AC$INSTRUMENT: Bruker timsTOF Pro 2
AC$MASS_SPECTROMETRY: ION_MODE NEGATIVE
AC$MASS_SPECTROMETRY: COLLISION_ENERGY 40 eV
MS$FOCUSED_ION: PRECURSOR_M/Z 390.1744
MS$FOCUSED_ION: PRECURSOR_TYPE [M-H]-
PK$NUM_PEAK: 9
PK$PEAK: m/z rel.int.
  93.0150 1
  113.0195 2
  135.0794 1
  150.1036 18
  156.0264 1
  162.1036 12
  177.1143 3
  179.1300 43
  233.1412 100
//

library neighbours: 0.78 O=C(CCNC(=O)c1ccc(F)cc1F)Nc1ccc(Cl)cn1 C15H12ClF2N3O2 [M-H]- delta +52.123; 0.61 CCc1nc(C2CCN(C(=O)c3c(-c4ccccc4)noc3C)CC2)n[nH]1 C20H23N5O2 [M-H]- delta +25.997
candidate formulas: C19H23F2N5O2 (-0.8 ppm), C20H27FN3O2P (-2.1 ppm), C11H28ClF2N9S (-7.2 ppm), C21H30ClN3S (-8.2 ppm); 77 CHNOPSFCl formulas within 10 ppm
formula: C19H23F2N5O2
fragments: 233.1412 C12H17N4O-, 179.1300 C9H15N4-, 150.1036 C8H12N3-
rdbe: 10
groups: amide, benzene ring, piperidine, aryl fluoride
smiles: CCc1nc(C2CCN(C(=O)CCNC(=O)c3ccc(F)cc3F)CC2)n[nH]1
